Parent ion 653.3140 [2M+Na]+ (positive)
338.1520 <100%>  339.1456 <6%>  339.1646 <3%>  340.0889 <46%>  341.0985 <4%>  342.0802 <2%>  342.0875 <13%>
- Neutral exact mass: 315.1617
- Which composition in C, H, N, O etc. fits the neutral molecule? C14H25N3O3S
- Which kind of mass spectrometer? Bruker timsTOF Pro 2
- Which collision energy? 20 eV
- CCS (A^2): 243.5
